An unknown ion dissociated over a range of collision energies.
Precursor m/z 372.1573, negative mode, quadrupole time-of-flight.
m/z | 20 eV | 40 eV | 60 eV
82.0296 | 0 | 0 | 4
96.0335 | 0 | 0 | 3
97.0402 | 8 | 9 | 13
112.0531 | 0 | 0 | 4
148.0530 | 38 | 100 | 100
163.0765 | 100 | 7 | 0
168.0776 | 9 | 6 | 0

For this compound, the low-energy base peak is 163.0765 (C10H11O2-) and the high-energy base peak is 148.0530 (C7H6N3O-).
{"adduct": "[M-H]-", "fragments": "163.0765 C10H11O2-, 148.0530 C7H6N3O-, 97.0402 C4H5N2O-", "formula": "C19H23N3O5", "smiles": "CC=Cc1ccc(OCC(=O)N(C)CC(=O)Nc2cc(C)on2)c(OC)c1"}
